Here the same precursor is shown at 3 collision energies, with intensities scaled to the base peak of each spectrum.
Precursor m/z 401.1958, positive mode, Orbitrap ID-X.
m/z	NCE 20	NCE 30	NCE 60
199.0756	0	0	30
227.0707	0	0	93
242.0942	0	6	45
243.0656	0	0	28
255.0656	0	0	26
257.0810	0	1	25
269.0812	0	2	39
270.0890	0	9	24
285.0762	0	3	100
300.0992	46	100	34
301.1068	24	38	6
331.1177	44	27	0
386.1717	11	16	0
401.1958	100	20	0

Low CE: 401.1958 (C23H29O6+) most intense. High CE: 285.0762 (C16H13O5+) most intense.
What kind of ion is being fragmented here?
[M+H]+
Elemental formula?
C23H28O6
Natural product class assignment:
Shikimates and Phenylpropanoids > Lignans
Please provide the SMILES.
c12c(cc(OC)c(OC)c1OC)CC(C)C(C)Cc1cc3c(c(OC)c1-2)OCO3
